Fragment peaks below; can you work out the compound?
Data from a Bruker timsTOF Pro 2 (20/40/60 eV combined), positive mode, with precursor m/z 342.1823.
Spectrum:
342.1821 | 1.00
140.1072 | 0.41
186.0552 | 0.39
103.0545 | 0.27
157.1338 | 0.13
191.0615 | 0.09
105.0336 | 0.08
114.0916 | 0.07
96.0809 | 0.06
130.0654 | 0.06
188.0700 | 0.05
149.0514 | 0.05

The [M+H]+ assignment implies a neutral mass of 342.1823 - 1.0073 = 341.1750 Da.
Of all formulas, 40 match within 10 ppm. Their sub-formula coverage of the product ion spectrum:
C19H23N3O3 +3.2 ppm, 88%
C13H24N7O2P +6.2 ppm, 76%
C14H21F2N7O -7.4 ppm, 76%
C12H20FN9O2 +7.7 ppm, 76%
Looks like C19H23N3O3 is the answer: fragments fit, +3.2 ppm, RDBE 10.
Can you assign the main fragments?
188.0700 C11H10NO2+, loss of C8H14N2O
186.0552 C11H8NO2+, loss of C8H16N2O
157.1338 C8H17N2O+, loss of C11H7NO2
140.1072 C8H14NO+, loss of C11H10N2O2
130.0654 C9H8N+, loss of C10H16N2O3
114.0916 C6H12NO+, loss of C13H12N2O2
96.0809 C6H10N+, loss of C13H14N2O3
Hence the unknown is O=C(Cc1coc(-c2ccccc2)n1)NCC1CN2CCCC2CO1, corresponding to C19H23N3O3.
